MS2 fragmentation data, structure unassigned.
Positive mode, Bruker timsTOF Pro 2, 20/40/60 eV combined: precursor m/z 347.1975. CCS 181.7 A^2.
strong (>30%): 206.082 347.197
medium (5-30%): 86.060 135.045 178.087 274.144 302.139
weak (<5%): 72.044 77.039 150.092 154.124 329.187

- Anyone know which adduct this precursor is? [M+H]+
- Determine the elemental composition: C19H26N2O4
- Proposed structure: CN(C)C(=O)COc1ccccc1C(=O)N1CCCC2(CCOC2)C1
- Identified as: N,N-dimethyl-2-(2-{2-oxa-7-azaspiro[4.5]decane-7-carbonyl}phenoxy)acetamide
